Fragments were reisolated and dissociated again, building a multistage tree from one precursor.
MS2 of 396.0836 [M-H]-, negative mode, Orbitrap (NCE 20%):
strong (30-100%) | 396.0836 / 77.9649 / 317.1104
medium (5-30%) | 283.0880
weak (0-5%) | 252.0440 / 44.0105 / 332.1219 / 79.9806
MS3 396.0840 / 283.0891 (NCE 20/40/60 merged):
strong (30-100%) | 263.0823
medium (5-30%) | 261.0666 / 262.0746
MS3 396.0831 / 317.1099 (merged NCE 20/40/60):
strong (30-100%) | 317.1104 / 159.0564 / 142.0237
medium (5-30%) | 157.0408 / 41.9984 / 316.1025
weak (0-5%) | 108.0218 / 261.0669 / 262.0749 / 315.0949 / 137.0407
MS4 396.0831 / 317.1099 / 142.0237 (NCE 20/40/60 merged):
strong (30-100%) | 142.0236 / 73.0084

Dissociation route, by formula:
C17H16F2N3O4S-, minus CH4FNO2S gives C16H12FN2O2-
C17H16F2N3O4S-, minus HNO2S gives C17H15F2N2O2-, minus C10H11N2O gives C7H4F2O-
1. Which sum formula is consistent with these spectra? C17H17F2N3O4S
2. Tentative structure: COc1ccc(C(F)(F)C(=O)Nc2ccc3c(c2)N(S(N)(=O)=O)CC3)cc1
